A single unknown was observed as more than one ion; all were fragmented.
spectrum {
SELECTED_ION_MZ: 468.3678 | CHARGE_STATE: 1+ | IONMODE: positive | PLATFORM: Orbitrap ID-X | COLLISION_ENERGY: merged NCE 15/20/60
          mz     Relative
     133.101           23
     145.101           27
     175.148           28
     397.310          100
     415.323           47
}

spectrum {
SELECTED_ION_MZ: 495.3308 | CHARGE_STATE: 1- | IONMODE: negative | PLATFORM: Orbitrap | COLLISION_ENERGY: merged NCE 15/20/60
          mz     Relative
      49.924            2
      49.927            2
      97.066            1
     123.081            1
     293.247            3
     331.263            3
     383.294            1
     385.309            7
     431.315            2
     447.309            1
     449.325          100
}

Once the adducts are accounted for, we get 450.3340 from 468.3678 as [M+NH4]+, 450.3326 from 495.3308 as [M+HCOO]-.
Chemical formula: C27H46O5. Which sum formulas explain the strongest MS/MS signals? from the [M+HCOO]- precursor, 449.325 C27H45O5-, 385.309 C26H41O2-, 331.263 C22H35O2-. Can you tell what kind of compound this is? Bile acids, alcohols and derivatives. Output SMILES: CCC1C(O)C2C(CC(O)C3(C)C(C(C)CC(C)C(=O)O)CCC23)C2(C)CCC(O)CC12.
